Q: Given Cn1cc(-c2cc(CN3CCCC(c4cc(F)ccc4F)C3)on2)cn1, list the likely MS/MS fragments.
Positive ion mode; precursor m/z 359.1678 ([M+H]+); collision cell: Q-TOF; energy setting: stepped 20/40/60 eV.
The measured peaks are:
over 30%	210.110	359.168
5 to 30%	127.037	162.068	167.068
up to 5%	83.074	153.052	236.089
CCS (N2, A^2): 192.4
